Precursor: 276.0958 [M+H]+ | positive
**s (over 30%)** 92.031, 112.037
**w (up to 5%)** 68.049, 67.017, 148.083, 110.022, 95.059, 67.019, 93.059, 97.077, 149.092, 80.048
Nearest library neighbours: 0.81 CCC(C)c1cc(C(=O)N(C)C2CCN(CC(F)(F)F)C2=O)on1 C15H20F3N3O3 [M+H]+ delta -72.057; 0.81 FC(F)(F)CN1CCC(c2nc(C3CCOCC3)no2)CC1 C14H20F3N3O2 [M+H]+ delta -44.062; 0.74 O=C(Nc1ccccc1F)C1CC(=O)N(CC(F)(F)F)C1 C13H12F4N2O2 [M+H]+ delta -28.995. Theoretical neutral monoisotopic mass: 275.0882. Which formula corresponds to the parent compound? C11H12F3N3O2. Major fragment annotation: 112.037 C3H5F3N+, 92.031 C3H4F2N+, 68.049 C4H6N+. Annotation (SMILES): C#CCCN(CC(F)(F)F)C(=O)Nc1conc1C. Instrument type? Bruker timsTOF Pro 2. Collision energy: 60 eV. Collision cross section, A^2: 158.5.
